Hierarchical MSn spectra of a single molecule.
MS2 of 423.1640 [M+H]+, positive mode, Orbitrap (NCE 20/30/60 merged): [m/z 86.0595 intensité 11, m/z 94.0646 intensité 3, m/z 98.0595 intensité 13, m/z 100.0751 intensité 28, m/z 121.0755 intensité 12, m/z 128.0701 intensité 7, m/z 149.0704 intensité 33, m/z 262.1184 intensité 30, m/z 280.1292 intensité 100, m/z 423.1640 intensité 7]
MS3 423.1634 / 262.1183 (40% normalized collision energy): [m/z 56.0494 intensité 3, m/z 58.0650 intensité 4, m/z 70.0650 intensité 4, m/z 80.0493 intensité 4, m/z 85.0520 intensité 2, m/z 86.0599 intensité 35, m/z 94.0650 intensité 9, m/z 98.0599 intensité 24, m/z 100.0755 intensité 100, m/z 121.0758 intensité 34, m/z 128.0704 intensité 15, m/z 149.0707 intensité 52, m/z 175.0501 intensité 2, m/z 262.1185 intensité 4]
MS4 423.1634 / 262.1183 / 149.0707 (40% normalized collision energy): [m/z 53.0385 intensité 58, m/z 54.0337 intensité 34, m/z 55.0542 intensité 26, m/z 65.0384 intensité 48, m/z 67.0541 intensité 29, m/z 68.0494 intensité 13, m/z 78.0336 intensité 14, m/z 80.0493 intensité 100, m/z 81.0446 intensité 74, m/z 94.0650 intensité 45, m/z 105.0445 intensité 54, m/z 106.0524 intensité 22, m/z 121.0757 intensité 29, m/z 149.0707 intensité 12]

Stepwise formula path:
C20H22F3N4O3+, minus C7H6F3N gives C13H16N3O3+, minus C5H7NO2 gives C8H9N2O+
1. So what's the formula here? C20H21F3N4O3
2. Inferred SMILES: O=C(Cn1nc(C(=O)N2CCOCC2)cc1C1CC1)Nc1cccc(C(F)(F)F)c1
